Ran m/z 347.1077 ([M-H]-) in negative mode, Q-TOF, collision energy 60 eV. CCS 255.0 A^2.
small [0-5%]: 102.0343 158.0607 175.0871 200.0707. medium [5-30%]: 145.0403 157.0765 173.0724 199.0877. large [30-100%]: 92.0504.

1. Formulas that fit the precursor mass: C15H14F2N6O2 (+1.0 ppm), C17H20N2O4S (+1.7 ppm), C18H13FN6O (+4.3 ppm), C19H21ClO4 (+6.1 ppm), C13H26ClFO5S (-6.8 ppm); 92 CHNOPSFCl formulas within 10 ppm
2. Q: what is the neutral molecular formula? C17H20N2O4S
3. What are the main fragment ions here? 200.0707 C12H10NO2-; 199.0877 C12H11N2O-; 175.0871 C10H11N2O-; 173.0724 C10H9N2O-; 158.0607 C10H8NO-; 157.0765 C10H9N2-; 145.0403 C8H5N2O-; 92.0504 C6H6N-
4. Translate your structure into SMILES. O=C(CC1(C(=O)O)CCSC1)Nc1ccccc1C(=O)NC1CC1
